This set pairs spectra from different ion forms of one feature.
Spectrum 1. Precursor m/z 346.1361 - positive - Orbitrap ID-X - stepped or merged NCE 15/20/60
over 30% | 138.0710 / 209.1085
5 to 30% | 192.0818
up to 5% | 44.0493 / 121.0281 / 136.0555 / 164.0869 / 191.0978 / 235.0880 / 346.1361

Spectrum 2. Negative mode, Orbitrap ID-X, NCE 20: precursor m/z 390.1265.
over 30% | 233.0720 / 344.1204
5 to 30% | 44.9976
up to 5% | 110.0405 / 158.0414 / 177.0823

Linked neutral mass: 345.1288 from 346.1361 as [M+H]+; 345.1283 from 390.1265 as [M+HCOO]-
Formula:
C18H17F2N3O2
Fragmentation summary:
from the [M+HCOO]- precursor, 344.1204 C18H16F2N3O2-; 110.0405 C6H5FN-
SMILES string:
Cc1cc(N2CCC(NC(=O)Nc3ccc(F)cc3)C2=O)ccc1F
Name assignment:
3-[1-(4-FLUORO-3-METHYLPHENYL)-2-OXOPYRROLIDIN-3-YL]-1-(4-FLUOROPHENYL)UREA
